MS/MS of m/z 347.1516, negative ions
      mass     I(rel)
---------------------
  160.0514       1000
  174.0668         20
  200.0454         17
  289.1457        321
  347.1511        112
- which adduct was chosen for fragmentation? [M-H]-
- Anyone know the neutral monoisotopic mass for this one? 348.1586
- Molecular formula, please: C20H20N4O2
- Main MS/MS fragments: 289.1457 C18H17N4-, 160.0514 C8H6N3O-
- Give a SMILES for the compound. O=C(COc1cccc(-n2cncn2)c1)NC(c1ccccc1)C1CC1
- MS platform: Bruker timsTOF Pro 2
- CE: 20 eV
- CCS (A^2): 181.8
